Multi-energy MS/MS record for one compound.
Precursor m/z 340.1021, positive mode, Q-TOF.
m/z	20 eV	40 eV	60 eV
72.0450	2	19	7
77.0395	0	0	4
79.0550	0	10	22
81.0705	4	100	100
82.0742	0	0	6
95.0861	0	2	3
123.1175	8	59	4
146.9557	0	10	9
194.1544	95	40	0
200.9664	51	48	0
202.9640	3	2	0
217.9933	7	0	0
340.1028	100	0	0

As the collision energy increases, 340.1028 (C15H23BrN3O+) gives way to 81.0705 (C6H9+) as the dominant ion.
- The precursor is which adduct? [M+H]+
- Fragment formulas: 200.9664 C6H6BrN2O+, 194.1544 C12H20NO+, 146.9557 C3H4BrN2+, 123.1175 C9H15+, 81.0705 C6H9+, 79.0550 C6H7+, 72.0450 C3H6NO+
- What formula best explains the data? C15H22BrN3O
- What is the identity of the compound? N-(1-{bicyclo[2.2.1]heptan-2-yl}ethyl)-3-(4-bromo-1H-pyrazol-1-yl)propanamide
- SMILES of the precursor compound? CC(NC(=O)CCn1cc(Br)cn1)C1CC2CCC1C2
